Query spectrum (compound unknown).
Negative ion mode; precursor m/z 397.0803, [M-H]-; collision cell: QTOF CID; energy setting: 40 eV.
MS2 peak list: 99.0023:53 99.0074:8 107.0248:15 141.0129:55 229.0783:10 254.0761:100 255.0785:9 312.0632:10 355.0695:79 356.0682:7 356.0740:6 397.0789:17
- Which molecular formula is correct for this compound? C19H18N4O2S2
- Name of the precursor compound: 2-acetamido-N-(6-phenyl-4,5,6,7-tetrahydro-1,3-benzothiazol-2-yl)-1,3-thiazole-4-carboxamide
- Molecular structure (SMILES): O=C(C)Nc1nc(C(=O)Nc2nc3c(s2)CC(c2ccccc2)CC3)cs1
